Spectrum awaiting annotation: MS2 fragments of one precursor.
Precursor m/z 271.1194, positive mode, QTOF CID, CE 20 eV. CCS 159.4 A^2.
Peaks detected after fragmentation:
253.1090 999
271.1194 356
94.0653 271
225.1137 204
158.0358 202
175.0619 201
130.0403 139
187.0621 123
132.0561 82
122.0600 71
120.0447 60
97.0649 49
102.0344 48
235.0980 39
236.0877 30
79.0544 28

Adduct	[M+H]+
Formula	C14H14N4O2
Smiles	O=C(c1nnc2ccccc2n1)N1CC(O)C2(CC2)C1
